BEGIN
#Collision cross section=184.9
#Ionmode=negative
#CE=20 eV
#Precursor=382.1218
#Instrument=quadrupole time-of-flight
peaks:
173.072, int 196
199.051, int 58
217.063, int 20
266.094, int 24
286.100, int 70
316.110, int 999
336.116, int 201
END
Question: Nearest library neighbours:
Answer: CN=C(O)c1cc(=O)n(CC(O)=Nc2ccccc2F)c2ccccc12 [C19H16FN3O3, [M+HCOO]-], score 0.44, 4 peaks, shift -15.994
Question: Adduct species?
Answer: [M+HCOO]-
Question: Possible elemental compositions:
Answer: C16H17F2N3O3 (-0.6 ppm), C14H22F2NO4P (-5.5 ppm), C10H22ClF2N3O5 (+5.9 ppm), C9H22F2N3O6P (+6.4 ppm); 62 CHNOPSFCl formulas within 10 ppm
Question: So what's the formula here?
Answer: C16H17F2N3O3
Question: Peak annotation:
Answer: 336.116 C16H16F2N3O3-, 316.110 C16H15FN3O3-, 286.100 C15H13FN3O2-, 199.051 C11H7N2O2-, 173.072 C10H9N2O-
Question: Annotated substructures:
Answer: amide, alcohol, benzene ring, pyrrolidine
Question: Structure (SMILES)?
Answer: Cn1nc(CC(=O)N2CC(F)(F)CC2CO)c2ccccc2c1=O
